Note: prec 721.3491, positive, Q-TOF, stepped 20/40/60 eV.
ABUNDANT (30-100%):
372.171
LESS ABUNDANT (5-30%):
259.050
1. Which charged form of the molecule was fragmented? [2M+Na]+
2. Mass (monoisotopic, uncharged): 349.1802
3. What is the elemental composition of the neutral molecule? C18H24FN3O3
4. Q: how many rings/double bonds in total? 8
